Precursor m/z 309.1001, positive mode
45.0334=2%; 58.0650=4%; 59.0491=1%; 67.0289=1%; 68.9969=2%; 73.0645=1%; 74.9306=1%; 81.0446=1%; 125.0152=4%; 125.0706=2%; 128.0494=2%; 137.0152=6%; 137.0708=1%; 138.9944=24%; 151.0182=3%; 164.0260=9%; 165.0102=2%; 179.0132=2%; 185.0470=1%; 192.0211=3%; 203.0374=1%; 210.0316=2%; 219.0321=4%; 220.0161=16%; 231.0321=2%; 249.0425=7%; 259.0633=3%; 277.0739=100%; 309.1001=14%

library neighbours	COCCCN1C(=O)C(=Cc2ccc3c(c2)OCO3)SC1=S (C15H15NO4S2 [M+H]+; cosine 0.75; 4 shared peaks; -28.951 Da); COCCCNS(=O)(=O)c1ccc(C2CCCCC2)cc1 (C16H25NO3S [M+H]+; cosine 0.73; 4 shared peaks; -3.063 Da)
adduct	[M+H]+
formula	C15H17ClN2O3
smiles	COCCCNC(=O)Cc1cc(-c2ccc(Cl)cc2)on1
instrument	Orbitrap ID-X
collision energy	NCE 15/20/60 merged
